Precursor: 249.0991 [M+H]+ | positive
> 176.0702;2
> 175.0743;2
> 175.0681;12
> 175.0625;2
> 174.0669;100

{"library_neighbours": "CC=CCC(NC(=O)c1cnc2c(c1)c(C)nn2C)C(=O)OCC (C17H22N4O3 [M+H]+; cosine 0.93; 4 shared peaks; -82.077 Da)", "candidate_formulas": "C9H17N2O4P (-3.1 ppm), C11H12N4O3 (+3.6 ppm), C7H16F3N2O2P (+6.7 ppm), C10H16O7 (+9.0 ppm); 14 CHNOPSFCl formulas within 10 ppm", "formula": "C11H12N4O3", "rdbe": "8", "smiles": "Cc1cc(C)n2ncc(C(=O)NCC(=O)O)c2n1", "instrument": "Bruker timsTOF Pro 2", "collision_energy": "20 eV", "ccs": "152.6"}
